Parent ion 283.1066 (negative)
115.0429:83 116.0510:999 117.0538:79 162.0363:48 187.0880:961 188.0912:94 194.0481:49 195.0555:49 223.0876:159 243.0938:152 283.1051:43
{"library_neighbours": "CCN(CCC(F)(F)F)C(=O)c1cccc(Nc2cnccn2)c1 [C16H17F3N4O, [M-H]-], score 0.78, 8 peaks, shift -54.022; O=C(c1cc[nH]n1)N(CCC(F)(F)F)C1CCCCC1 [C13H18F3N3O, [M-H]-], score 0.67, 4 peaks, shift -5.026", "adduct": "[M-H]-", "candidate_formulas": "C14H15F3N2O (+0.8 ppm), C9H13FN8O2 (-2.4 ppm), C7H12F4N8 (+6.2 ppm); 29 CHNOPSFCl formulas within 10 ppm", "formula": "C14H15F3N2O", "fragments": "243.0938 C14H12FN2O-, 223.0876 C14H11N2O-, 187.0880 C11H11N2O-, 116.0510 C8H6N-, 115.0429 C8H5N-", "smiles": "CCN(CCC(F)(F)F)C(=O)c1cc2ccccc2[nH]1", "instrument": "Bruker timsTOF Pro 2", "collision_energy": "20/40/60 eV combined", "ccs": "161.1"}
